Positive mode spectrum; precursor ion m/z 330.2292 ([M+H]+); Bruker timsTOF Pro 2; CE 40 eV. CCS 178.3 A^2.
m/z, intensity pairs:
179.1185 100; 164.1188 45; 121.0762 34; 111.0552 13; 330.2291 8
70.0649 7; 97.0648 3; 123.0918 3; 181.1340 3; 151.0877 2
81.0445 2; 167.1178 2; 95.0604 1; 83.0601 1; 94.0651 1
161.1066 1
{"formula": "C18H27N5O", "rdbe": "8", "groups": "tertiary amine; piperidine; imidazole", "smiles": "n1(C)ccnc1C1OCCCC1CN1CCC(c2c[nH]cn2)CC1"}
